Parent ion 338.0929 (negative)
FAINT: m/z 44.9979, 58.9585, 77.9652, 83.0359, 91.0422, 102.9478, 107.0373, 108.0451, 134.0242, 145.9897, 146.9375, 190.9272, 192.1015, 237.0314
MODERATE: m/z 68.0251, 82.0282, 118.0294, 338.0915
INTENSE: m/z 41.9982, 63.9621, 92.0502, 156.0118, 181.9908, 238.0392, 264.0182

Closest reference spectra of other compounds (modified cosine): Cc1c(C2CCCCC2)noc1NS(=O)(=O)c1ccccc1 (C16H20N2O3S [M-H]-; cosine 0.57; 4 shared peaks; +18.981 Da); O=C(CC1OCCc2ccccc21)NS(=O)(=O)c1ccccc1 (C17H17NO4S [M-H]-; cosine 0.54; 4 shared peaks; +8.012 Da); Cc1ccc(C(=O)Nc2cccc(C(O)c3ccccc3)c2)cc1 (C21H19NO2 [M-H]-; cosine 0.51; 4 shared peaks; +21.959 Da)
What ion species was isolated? [M-H]-
Best-fit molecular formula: C13H17N5O4S
Motif-indicating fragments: 41.9982 = cyanate
Elucidated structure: CCCCOC(=O)Nc1ccc(S(=O)(=O)Nn2cnnc2)cc1
Instrument: Orbitrap ID-X, MSn scans merged into one pseudo-MS2
CE: NCE 20/40/45/60 merged
